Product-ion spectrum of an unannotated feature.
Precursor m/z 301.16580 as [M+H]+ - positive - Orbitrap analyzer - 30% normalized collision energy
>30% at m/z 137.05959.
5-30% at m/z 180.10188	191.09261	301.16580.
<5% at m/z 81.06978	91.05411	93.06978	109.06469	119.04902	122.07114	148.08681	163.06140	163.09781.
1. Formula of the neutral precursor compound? C16H20N4O2
2. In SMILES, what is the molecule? CC(C)c1ccoc1C(=O)N1CCN(c2cccnn2)CC1
